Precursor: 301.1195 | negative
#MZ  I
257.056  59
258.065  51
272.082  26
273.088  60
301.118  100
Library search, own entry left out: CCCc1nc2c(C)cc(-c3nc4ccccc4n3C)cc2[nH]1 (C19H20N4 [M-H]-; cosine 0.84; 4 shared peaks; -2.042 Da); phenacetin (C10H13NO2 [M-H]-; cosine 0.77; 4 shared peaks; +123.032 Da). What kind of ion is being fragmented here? [M-H]-. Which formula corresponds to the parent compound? C16H18N2O4. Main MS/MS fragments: 273.088 C14H13N2O4-, 272.082 C14H12N2O4-, 258.065 C13H10N2O4-, 257.056 C13H9N2O4-. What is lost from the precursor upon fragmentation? C2H4 (ethylene) to 273.088. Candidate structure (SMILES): CCOc1ccc(OC)cc1NC(=O)c1ccc(=O)n(C)c1. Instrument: Bruker timsTOF Pro 2. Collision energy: 20 eV. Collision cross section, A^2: 184.7.
